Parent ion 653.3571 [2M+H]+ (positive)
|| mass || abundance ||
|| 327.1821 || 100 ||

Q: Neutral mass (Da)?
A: 326.1743
Q: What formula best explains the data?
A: C18H22N4O2
Q: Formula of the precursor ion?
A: C36H45N8O4+
Q: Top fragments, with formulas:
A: 327.1821 C18H23N4O2+
Q: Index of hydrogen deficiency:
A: 10
Q: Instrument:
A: Bruker timsTOF Pro 2
Q: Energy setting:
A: 20 eV
Q: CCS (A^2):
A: 267.7
